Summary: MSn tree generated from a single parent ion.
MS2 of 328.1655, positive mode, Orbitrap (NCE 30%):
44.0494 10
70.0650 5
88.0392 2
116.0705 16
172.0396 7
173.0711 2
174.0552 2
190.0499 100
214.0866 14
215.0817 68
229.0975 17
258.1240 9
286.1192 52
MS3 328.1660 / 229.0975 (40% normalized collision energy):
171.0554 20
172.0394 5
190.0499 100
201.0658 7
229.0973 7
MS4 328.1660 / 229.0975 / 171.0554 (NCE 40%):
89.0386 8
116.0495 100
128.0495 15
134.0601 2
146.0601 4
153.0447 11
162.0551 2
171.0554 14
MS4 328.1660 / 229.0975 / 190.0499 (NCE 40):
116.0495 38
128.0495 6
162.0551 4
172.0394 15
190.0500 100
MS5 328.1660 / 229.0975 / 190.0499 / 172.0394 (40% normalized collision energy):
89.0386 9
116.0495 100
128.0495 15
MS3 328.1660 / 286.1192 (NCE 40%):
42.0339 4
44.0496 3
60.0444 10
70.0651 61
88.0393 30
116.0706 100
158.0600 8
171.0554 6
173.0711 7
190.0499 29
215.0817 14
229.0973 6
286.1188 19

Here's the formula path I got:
C18H22N3O3+, minus C5H9NO gives C13H13N2O2+, minus C3H6O gives C10H7N2O+
C18H22N3O3+, minus C3H6 gives C15H16N3O3+
Adduct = [M+H]+
Formula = C18H21N3O3
Smiles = c12ccccc1nc(OCCC)c(C(=O)N1CCCNC(=O)C1)c2
